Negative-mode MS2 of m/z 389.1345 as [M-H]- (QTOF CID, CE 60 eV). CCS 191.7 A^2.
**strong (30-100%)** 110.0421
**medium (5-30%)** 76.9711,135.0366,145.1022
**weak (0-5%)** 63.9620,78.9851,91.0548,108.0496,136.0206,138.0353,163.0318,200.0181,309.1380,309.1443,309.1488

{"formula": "C20H23FN2O3S", "groups": "amide, aniline nitrogen, sulfonamide, benzene ring, piperidine, aryl fluoride", "smiles": "CS(=O)(=O)Nc1ccc(F)cc1C(=O)N1CCC(Cc2ccccc2)CC1"}
